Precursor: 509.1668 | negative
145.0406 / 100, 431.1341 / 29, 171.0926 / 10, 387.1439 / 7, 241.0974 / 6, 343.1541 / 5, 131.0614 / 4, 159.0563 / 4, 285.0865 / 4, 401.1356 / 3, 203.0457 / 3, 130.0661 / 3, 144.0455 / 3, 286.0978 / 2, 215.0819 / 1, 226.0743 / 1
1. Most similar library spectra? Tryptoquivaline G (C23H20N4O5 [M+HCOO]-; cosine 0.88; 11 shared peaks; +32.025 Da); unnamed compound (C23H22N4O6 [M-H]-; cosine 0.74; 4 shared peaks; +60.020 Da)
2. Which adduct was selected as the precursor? [M+HCOO]-
3. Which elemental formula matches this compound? C24H24N4O6
4. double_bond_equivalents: 15
5. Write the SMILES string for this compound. COC(=O)C(CC1(O)c2ccccc2N2C(=O)C(C)(C)N(O)C21)n1cnc2ccccc2c1=O
6. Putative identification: Tryptoquivaline R
7. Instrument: Orbitrap ID-X
8. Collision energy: merged NCE 15/20/60
